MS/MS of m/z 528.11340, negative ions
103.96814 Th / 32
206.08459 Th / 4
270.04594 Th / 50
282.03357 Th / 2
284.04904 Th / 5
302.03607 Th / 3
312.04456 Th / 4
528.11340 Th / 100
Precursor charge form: [M-H]-
Formula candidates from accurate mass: C24H25Cl2N7OS (-2.2 ppm), C15H23ClF6N7O3P (+2.7 ppm), C29H24ClN3O3S (-3.8 ppm); 267 CHNOPSFCl formulas within 5 ppm
Formula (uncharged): C29H24ClN3O3S
What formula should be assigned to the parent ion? C29H23ClN3O3S-
Identify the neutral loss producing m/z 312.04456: C14H13Cl
What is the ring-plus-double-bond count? 19
Structure, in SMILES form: Cc1ccc(CN(Cc2ccc(-c3ccccc3S(=O)(=O)NC#N)cc2)C(=O)c2ccccc2Cl)cc1
MS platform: Orbitrap ID-X
Collision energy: merged NCE 20/60
